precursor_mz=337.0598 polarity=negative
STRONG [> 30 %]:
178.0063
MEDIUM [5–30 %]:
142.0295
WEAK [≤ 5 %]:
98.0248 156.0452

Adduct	[M-H]-
Candidate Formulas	C15H15ClN2O5 (+0.4 ppm), C16H16ClFN2OS (+4.4 ppm), C10H12F6N2O4 (-9.0 ppm); 112 CHNOPSFCl formulas within 10 ppm
Formula	C15H15ClN2O5
Fragments	178.0063 C9H5ClNO-; 142.0295 C9H4NO-
Smiles	COCC(NC(=O)COc1ccc(Cl)c2cccnc12)C(=O)O
Instrument	Bruker timsTOF Pro 2
Collision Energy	60 eV
Ccs	185.1
